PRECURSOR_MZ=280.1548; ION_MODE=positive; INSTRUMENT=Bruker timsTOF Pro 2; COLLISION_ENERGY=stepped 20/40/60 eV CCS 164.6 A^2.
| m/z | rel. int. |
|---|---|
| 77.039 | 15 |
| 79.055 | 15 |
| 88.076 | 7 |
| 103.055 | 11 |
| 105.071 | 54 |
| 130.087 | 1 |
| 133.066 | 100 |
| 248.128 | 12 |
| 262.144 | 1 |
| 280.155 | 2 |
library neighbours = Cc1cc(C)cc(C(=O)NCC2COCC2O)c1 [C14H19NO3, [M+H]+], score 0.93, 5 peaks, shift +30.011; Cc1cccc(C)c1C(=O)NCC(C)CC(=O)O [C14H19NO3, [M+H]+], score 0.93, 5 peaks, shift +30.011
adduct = [M+H]+
formula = C15H21NO4
fragments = 133.066 C9H9O+, 105.071 C8H9+, 77.039 C6H5+
groups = carboxylic acid; amide; methoxy; benzene ring
name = 3-[1-(3,5-dimethylphenyl)-N-(2-methoxyethyl)formamido]propanoic acid
smiles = COCCN(CCC(=O)O)C(=O)c1cc(C)cc(C)c1
